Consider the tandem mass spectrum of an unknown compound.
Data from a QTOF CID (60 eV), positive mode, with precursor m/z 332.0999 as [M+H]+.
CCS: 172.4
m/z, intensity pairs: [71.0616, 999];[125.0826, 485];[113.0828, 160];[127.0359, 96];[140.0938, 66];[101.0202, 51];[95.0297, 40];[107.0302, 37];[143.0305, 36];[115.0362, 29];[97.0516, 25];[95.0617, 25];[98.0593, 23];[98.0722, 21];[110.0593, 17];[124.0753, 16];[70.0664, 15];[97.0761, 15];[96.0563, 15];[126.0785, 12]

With [M+H]+ as the ion type, we get M = 332.0999 - 1.0073 = 331.0926.
Mass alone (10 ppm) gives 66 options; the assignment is C12H15F2N5O2S, error +3.5 ppm, RDBE 7.
Reading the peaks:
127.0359 C7H5F2+, loss of C5H11N5O2S
125.0826 C5H9N4+, loss of C7H7F2NO2S
113.0828 C4H9N4+, loss of C8H7F2NO2S
95.0297 C6H4F+, loss of C6H12FN5O2S
Pieces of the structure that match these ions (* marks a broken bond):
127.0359 *c1c(F)cc(C)cc1F
125.0826 *Cc1nnc(N(C)C)[nH]1
113.0828 *c1nnc(N(C)C)[nH]1
This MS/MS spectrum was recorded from Cc1cc(F)c(S(=O)(=O)NCc2nnc(N(C)C)[nH]2)c(F)c1, which has the formula C12H15F2N5O2S.
